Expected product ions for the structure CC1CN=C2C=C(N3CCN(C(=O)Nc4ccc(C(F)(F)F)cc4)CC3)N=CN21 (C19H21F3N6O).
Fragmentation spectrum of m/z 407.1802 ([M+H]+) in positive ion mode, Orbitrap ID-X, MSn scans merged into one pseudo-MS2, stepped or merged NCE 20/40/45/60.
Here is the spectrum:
58.0651:3[C3H8N+] 70.0651:3[C4H8N+] 133.0761:2[C8H9N2+] 134.0599:4 135.0791:3 136.0869:5[C7H10N3+] 150.1026:2[C8H12N3+] 163.0979:8[C8H11N4+] 177.1136:9[C9H13N4+] 220.1558:100[C11H18N5+] 329.1053:2 407.1802:54[C19H22F3N6O+]
